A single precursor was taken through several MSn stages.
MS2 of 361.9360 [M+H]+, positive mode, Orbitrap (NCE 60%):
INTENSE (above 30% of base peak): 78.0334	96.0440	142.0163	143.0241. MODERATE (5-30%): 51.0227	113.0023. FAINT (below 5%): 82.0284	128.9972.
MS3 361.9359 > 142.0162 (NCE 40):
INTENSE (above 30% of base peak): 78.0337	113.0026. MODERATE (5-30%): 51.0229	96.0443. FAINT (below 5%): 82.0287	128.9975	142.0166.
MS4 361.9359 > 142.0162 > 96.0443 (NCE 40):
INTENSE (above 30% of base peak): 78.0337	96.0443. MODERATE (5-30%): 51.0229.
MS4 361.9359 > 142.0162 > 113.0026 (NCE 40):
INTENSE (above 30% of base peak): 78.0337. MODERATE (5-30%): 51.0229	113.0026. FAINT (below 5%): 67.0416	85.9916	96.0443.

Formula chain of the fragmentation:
C11H10BrClN3O2S+ -(C6H5BrO2S)-> C5H5ClN3+ -(HN2)-> C5H4ClN+
Molecular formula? C11H9BrClN3O2S. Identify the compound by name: 4-bromo-N'-(6-chloro-2-pyridinyl)benzenesulfonohydrazide. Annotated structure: O=S(=O)(NNc1cccc(Cl)n1)c1ccc(Br)cc1.
